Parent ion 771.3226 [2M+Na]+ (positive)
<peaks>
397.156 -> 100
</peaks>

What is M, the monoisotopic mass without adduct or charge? 374.1664. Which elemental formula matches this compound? C20H26N2O3S. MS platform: Bruker timsTOF Pro 2. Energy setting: 20 eV. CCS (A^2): 281.3.
